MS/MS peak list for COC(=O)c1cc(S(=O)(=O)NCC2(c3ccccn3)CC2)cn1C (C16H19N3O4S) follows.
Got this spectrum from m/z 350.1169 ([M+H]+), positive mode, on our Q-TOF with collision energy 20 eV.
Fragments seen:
- 117.0580	7
- 132.0815	93
- 202.0173	2
- 211.0544	93
- 213.0506	5
- 350.1177	100
CCS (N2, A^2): 183.0
